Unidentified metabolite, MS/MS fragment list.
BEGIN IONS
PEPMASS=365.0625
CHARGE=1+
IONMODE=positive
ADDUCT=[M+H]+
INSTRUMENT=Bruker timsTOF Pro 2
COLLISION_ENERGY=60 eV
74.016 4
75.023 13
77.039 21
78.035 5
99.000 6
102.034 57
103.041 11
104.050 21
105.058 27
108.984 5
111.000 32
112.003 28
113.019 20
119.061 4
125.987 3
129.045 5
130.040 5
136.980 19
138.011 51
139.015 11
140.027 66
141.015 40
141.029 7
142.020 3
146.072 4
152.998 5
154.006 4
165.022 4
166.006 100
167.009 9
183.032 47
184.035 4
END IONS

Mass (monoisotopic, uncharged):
364.0539
How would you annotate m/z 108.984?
C6H2Cl+
Neutral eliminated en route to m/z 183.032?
C8H4F2N2O
What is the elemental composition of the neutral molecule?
C16H11ClF2N4O2
What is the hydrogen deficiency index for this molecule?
12
Give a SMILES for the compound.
c1cc(-c2nc(CNc3ccc(C(N)=O)c(Cl)c3)no2)c(F)cc1F
